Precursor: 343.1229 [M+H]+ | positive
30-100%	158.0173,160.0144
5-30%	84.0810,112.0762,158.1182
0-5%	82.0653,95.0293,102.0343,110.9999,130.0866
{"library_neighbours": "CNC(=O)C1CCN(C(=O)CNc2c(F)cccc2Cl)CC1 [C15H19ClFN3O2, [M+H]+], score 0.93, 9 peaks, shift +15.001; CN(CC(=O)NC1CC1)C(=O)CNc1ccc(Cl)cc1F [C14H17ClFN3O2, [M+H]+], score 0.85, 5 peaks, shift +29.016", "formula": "C16H20ClFN2O3", "fragments": "158.1182 C8H16NO2+, 158.0173 C7H6ClFN+, 112.0762 C6H10NO+", "smiles": "CCOC(=O)C1CCN(C(=O)CNc2c(F)cccc2Cl)CC1", "instrument": "Bruker timsTOF Pro 2", "collision_energy": "40 eV", "ccs": "178.7"}
